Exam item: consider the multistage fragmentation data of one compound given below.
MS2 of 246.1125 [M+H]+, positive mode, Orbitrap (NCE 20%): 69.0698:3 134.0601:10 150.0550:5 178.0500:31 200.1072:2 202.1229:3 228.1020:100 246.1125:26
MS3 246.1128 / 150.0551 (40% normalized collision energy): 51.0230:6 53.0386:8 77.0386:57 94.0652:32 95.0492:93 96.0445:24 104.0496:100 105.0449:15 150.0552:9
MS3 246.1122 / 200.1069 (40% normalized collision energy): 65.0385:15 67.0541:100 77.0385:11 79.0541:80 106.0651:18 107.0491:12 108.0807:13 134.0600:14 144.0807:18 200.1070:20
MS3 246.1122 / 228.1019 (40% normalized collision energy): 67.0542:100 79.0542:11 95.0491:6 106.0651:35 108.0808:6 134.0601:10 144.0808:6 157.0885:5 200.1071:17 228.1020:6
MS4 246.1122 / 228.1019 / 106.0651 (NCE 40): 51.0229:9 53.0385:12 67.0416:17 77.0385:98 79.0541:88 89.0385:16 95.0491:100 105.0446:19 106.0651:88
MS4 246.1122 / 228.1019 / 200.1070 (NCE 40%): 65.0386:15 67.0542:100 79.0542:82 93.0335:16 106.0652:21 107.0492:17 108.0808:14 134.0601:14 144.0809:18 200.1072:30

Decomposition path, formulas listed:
C14H16NO3+, minus C6H8O gives C8H8NO2+
C14H16NO3+, minus CH2O2 gives C13H14NO+
C14H16NO3+, minus H2O gives C14H14NO2+, minus C7H6O2 gives C7H8N+
C14H16NO3+, minus H2O gives C14H14NO2+, minus CO gives C13H14NO+
- Write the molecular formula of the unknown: C14H15NO3
- Tentative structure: Cc1ccc(NC(=O)C2CC=CC2)cc1C(=O)O
